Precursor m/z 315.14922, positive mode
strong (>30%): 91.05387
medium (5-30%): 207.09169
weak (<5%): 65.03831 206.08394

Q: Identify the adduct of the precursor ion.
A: [M+H]+
Q: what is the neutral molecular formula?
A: C21H18N2O
Q: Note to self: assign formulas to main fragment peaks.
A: 207.09169 C14H11N2+; 91.05387 C7H7+
Q: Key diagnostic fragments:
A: 91.05387 = benzyl/tropylium
Q: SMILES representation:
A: OC(c1ccccc1)c1nc2ccccc2n1Cc1ccccc1
Q: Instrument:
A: Orbitrap ID-X
Q: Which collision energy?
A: NCE 60%
